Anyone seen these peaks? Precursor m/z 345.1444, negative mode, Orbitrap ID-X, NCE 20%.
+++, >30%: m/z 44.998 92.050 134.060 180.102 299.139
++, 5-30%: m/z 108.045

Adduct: [M+HCOO]-
Formula: C17H20N2O3
Smiles: CCOCCOc1ccccc1NC(=O)Nc1ccccc1
